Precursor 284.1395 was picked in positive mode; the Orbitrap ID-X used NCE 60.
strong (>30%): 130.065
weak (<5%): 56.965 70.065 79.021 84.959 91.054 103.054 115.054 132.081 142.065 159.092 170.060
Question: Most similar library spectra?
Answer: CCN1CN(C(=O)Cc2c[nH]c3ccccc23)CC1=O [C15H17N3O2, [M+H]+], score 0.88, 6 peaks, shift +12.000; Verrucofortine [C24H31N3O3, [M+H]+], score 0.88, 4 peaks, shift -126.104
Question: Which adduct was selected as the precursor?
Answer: [M+H]+
Question: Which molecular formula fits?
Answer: C16H17N3O2
Question: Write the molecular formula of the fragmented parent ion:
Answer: C16H18N3O2+
Question: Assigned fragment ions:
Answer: 132.081 C9H10N+; 130.065 C9H8N+; 70.065 C4H8N+
Question: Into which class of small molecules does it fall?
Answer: Amino acids, peptides, and analogues
Question: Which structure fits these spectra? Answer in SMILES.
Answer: O=C1NC(Cc2c[nH]c3ccccc23)C(=O)N2CCCC12
Question: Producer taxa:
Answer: Aspergillus fumigatus, Streptomyces xanthophaeus, Streptomyces filamentosus and others
